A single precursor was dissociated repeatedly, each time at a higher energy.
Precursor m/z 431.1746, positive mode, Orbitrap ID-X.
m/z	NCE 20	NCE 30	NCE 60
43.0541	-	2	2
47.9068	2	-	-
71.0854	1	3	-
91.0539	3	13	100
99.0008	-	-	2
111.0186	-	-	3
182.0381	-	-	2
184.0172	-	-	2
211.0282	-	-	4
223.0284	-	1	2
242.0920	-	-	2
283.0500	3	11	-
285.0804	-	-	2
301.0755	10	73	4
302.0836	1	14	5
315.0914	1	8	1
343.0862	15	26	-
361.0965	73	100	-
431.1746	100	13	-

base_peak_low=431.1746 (C21H27N4O4S+); base_peak_high=91.0539 (C7H7+)
Q: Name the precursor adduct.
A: [M+H]+
Q: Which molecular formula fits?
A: C21H26N4O4S
Q: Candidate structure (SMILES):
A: CCCCCOC(=O)CSc1nc2c(c(=O)n(Cc3ccccc3)c(=O)n2C)n1C
